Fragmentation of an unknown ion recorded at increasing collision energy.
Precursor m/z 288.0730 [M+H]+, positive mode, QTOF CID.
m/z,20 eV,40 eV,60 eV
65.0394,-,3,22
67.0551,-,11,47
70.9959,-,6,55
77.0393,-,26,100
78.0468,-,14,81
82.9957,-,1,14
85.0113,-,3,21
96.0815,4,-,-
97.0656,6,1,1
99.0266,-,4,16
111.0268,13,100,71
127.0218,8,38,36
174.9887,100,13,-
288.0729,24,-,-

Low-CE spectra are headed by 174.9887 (C6H7O2S2+); high-CE spectra are headed by 77.0393 (C6H5+).
FRAGMENTS: 174.9887 C6H7O2S2+; 111.0268 C6H7S+; 99.0266 C5H7S+; 78.0468 C6H6+; 77.0393 C6H5+; 67.0551 C5H7+; 65.0394 C5H5+
FORMULA: C12H17NO3S2
SMILES: c1(C)sc(C)cc1S(=O)(=O)N1CC2(CCOC2)C1
